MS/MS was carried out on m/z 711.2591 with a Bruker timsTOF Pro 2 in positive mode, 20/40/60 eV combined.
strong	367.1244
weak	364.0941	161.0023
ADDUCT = [2M+Na]+
FORMULA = C16H19F3N2O3
SMILES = O(c1cc(F)ccc1C(=O)NCC(=O)NC1CCCCC1)C(F)F
